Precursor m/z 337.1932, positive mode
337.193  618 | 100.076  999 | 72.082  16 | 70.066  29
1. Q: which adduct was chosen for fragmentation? [M+H]+
2. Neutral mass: 336.1849
3. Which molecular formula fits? C18H25FN2O3
4. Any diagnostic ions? 100.076 = methylene-morpholinium
5. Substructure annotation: amide; alcohol; tertiary amine; benzene ring; piperidine; morpholine; aryl fluoride
6. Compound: 1-{4-[(3-fluorophenyl)methyl]-4-hydroxypiperidin-1-yl}-2-(morpholin-4-yl)ethan-1-one
7. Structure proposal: O=C(CN1CCOCC1)N1CCC(O)(Cc2cccc(F)c2)CC1
8. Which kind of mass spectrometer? Bruker timsTOF Pro 2
9. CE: stepped 20/40/60 eV
10. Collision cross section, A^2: 186.5
